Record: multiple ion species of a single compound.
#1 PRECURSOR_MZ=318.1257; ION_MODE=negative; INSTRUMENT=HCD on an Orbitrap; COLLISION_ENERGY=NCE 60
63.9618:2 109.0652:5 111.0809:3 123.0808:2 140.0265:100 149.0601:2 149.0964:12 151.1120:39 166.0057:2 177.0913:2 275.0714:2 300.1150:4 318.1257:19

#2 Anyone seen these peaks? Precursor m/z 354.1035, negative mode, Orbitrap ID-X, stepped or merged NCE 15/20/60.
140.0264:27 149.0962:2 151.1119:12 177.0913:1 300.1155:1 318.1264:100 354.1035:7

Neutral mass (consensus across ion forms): 319.1330 from 318.1257 as [M-H]-, 319.1341 from 354.1035 as [M+Cl]-
Question: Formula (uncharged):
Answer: C18H22ClNO2
Question: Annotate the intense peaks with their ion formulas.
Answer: from the [M-H]- precursor, 300.1150 C18H19ClNO-, 151.1120 C10H15O-, 149.0964 C10H13O-, 140.0265 C7H7ClN-, 109.0652 C7H9O-
Question: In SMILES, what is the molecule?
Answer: c1(Cl)cccc(NC(=O)C23CCC(C)(C(=O)C2)C3(C)C)c1C
